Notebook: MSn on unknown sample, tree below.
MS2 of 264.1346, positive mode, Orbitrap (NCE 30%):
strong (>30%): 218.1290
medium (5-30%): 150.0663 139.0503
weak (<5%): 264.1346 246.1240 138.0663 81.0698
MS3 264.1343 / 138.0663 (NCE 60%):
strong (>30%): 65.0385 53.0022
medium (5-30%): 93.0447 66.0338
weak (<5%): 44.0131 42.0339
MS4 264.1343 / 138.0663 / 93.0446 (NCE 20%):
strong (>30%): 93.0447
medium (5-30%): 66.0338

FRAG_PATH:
C13H18N3O3+, minus C7H10O2 gives C6H8N3O+, minus CH3NO gives C5H5N2+
Adduct: [M+H]+
Formula: C13H17N3O3
Smiles: c1(C(=O)N2CCCC(C)(C(=O)O)C2)ccc(C)nn1
